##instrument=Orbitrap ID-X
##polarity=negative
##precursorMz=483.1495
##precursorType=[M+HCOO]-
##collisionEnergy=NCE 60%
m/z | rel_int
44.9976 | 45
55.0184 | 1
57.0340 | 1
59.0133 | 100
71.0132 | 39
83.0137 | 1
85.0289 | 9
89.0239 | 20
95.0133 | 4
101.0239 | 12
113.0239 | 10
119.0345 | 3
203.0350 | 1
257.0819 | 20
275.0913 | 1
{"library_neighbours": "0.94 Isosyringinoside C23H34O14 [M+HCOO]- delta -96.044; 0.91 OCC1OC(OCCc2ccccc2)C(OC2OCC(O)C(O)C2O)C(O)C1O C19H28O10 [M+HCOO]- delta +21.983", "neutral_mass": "438.1526", "formula": "C21H26O10", "fragments": "257.0819 C15H13O4-; 113.0239 C5H5O3-; 101.0239 C4H5O3-; 89.0239 C3H5O3-; 85.0289 C4H5O2-; 71.0132 C3H3O2-; 59.0133 C2H3O2-; 44.9976 CHO2-", "class": "Organoheterocyclic compounds > Benzopyrans", "np_class": "Polyketides > Chromanes > Chromones", "groups": "phenol, alcohol, glycoside, benzene ring", "smiles": "C1(O)C(O)C(CO)OC(OC2Cc3c(cc4oc(C)cc(=O)c4c3O)OC2(C)C)C1O", "name": "sec-o-Glucosylhamaudol", "main_genus": "Saposhnikovia"}
